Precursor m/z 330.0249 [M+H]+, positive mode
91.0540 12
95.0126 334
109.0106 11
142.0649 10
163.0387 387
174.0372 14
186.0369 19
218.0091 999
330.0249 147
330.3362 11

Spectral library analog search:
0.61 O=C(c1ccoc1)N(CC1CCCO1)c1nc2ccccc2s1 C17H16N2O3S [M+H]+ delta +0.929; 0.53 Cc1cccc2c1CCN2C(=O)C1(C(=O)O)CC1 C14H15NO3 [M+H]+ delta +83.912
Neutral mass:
329.0180
Which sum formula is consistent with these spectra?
C16H11NO3S2
What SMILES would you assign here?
O=C(OCC#CCSc1nc2ccccc2s1)c1ccco1
Instrument:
Orbitrap ID-X
Which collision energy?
20% (normalized)
